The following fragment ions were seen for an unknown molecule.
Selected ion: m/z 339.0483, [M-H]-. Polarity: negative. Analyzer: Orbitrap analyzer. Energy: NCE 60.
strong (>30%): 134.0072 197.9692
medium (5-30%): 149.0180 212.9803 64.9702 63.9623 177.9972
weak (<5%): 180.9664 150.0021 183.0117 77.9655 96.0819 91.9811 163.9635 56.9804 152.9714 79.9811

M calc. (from [M-H]-): 339.0483 + 1.0073 = 340.0556 Da
Searched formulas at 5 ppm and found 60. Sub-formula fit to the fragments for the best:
C7H13F4N4O5P -1.2 ppm, 91%
C14H16N2O4S2 +1.3 ppm, 99%
C11H17FN2O5S2 -2.1 ppm, 96%
C10H12F3N4O4P +2.2 ppm, 88%
The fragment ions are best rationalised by C14H16N2O4S2 (delta +1.3 ppm, RDBE 8).
Sub-formulas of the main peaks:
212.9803 C7H5N2O2S2-, loss of C7H10O2
197.9692 C7H4NO2S2-, loss of C7H11NO2
134.0072 C7H4NS-, loss of C7H11NO4S
64.9702 HO2S-, loss of C14H14N2O2S
63.9623 O2S-, loss of C14H15N2O2S
Taken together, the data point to CCC1C(C(=O)O)CCN1S(=O)(=O)c1cnc2ccsc2c1 (C14H16N2O4S2).
Mirror-image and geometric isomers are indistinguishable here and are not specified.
